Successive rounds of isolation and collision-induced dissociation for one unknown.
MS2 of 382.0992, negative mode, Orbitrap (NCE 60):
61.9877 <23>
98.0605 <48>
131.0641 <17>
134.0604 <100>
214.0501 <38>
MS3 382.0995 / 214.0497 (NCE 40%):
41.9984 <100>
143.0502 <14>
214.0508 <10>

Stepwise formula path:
C17H21ClN3O3S-, minus C5H13ClN2S gives C12H8NO3-
1. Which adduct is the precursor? [M+Cl]-
2. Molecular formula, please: C17H21N3O3S
3. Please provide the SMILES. CCN=C1SC(CC(=O)Nc2ccc(C(C)=O)cc2)C(=O)N1CC
